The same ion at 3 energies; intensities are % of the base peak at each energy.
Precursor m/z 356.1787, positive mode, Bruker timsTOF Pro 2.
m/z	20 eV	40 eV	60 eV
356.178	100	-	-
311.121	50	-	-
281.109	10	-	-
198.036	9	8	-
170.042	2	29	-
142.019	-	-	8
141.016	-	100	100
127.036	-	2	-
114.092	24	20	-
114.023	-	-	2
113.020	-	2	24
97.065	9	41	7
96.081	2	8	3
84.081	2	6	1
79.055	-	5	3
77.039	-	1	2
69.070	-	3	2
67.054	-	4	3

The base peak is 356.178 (C17H24F2N3O3+) when the collision energy is low and 141.016 (C7H3F2O+) when it is high.
Which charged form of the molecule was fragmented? [M+H]+. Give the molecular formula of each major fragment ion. 311.121 C15H17F2N2O3+; 170.042 C8H6F2NO+; 141.016 C7H3F2O+; 114.092 C6H12NO+; 113.020 C6H3F2+; 97.065 C6H9O+. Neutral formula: C17H23F2N3O3. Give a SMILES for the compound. CN(C)C1(CNC(=O)CNC(=O)c2cc(F)cc(F)c2)CCOCC1.
